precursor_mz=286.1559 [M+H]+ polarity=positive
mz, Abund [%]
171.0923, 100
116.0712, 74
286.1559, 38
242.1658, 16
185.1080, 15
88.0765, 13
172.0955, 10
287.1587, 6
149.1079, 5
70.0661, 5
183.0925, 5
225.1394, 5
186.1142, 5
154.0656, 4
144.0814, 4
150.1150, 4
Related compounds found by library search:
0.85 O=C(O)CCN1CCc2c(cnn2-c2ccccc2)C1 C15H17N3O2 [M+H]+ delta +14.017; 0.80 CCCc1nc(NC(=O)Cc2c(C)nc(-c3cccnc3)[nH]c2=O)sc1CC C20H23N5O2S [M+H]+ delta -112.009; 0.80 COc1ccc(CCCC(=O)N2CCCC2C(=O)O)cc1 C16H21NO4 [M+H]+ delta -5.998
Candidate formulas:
C13H20FN3O3 (-0.9 ppm), C16H19N3O2 (+3.1 ppm), C15H24ClNO2 (-3.3 ppm); 20 CHNOPSFCl formulas within 10 ppm
So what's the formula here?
C16H19N3O2
Annotated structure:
CCC(C(=O)O)N1CCc2c(cnn2-c2ccccc2)C1
MS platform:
Bruker timsTOF Pro 2
Collision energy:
20 eV
CCS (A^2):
171.1
